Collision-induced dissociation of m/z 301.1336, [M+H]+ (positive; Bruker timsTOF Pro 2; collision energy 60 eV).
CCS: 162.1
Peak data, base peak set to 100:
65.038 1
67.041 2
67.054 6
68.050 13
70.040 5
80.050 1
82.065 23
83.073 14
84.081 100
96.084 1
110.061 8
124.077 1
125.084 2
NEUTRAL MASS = 300.1256
FORMULA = C12H20N4O3S
GROUPS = amide, piperidine
SMILES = CCCS(=O)(=O)CC(=O)N1CCCC(n2cncn2)C1
